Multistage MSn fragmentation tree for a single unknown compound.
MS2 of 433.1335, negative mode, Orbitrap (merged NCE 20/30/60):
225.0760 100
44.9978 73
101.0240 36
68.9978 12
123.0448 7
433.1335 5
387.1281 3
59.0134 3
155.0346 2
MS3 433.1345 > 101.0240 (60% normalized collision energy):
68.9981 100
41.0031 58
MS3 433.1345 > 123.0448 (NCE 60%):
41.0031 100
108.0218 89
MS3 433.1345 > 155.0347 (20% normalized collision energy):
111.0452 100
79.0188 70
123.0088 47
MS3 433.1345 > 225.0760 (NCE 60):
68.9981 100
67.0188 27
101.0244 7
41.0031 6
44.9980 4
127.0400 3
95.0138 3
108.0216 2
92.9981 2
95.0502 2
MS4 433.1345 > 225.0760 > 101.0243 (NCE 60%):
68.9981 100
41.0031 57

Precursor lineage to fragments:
C18H25O12- -(C14H20O9)-> C4H5O3-
C18H25O12- -(C11H18O10)-> C7H7O2-
C18H25O12- -(C11H18O8)-> C7H7O4-
C18H25O12- -(C7H12O7)-> C11H13O5- -(C7H8O2)-> C4H5O3-
Q: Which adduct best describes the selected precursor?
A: [M+HCOO]-
Q: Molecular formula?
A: C17H24O10
Q: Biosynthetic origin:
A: Terpenoids; Monoterpenoids
Q: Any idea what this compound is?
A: 7-Ketologanin
Q: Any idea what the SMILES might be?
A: C(O)C1OC(OC2OC=C(C(=O)OC)C3CC(=O)C(C)C23)C(O)C(O)C1O
